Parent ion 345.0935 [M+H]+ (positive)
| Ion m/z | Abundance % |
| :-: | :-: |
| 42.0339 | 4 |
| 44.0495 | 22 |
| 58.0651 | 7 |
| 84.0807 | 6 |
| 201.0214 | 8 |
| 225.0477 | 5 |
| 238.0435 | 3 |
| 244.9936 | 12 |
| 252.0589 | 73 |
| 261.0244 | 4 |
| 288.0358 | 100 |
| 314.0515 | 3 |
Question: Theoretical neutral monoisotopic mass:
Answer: 344.0862
Question: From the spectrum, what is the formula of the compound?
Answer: C17H17ClN4S
Question: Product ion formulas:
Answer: 288.0358 C14H11ClN3S+, 252.0589 C14H10N3S+, 44.0495 C2H6N+
Question: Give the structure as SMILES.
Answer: CN1CCN(c2ncnc3scc(-c4ccccc4Cl)c23)CC1
Question: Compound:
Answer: 5-(2-chlorophenyl)-4-(4-methylpiperazin-1-yl)thieno[2,3-d]pyrimidine
Question: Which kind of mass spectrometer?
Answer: Orbitrap ID-X
Question: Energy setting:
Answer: 60% (normalized)
